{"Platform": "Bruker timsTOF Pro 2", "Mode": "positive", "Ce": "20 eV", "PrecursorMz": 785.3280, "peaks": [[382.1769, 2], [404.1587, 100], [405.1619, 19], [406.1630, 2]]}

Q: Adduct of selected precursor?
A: [2M+Na]+
Q: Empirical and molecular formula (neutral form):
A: C21H23N3O4
Q: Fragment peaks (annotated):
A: 404.1587 C21H23N3NaO4+
